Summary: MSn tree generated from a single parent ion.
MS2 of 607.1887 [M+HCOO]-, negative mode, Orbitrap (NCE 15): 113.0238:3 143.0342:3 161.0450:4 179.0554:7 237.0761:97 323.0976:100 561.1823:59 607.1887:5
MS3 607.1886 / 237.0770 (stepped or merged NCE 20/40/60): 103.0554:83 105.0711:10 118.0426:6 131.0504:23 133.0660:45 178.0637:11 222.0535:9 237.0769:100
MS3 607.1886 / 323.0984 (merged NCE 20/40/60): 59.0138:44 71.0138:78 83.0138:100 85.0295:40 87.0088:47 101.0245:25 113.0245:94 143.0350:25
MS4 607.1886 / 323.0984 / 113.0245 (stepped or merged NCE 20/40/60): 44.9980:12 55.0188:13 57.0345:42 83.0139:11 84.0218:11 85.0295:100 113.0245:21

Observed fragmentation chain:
C25H35O17-, minus C13H22O12 gives C12H13O5-
C25H35O17-, minus C13H16O7 gives C12H19O10-, minus C7H14O7 gives C5H5O3-
What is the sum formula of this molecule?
C24H34O15
Structure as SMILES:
COc1cc(C=CC(=O)OC2C(O)C(CO)OC2(CO)OC2OC(CO)C(O)C(O)C2O)cc(OC)c1OC
Proposed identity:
Glomeratose A
Q: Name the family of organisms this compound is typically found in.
Polygalaceae
